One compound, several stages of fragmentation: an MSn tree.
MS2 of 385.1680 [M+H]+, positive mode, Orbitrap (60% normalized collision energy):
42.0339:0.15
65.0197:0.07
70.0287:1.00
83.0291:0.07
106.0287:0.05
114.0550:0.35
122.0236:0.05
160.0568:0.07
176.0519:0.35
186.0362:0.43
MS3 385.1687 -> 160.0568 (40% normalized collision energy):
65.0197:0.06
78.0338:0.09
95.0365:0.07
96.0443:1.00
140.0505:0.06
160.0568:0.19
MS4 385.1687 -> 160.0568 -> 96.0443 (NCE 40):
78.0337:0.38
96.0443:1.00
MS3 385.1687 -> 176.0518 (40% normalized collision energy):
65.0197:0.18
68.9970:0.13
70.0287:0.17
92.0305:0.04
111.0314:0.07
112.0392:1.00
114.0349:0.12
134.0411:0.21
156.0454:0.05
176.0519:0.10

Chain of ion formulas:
C17H23F2N4O4+ -(C10H15N3O3)-> C7H8F2NO+ -(C2H2F2)-> C5H6NO+
Question: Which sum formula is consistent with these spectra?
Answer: C17H22F2N4O4
Question: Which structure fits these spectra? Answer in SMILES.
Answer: O=C(c1ccnc(OCC(F)F)c1)N1CCN(C(=O)N2CCOCC2)CC1
